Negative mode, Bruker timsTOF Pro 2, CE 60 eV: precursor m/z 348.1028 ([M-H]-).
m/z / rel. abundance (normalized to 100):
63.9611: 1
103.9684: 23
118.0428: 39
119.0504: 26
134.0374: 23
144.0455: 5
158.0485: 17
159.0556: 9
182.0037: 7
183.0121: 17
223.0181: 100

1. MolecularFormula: C16H19N3O4S
2. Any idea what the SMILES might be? O=S(=O)(Nc1nnc(C2CCCCC2)o1)c1ccc2c(c1)CCO2
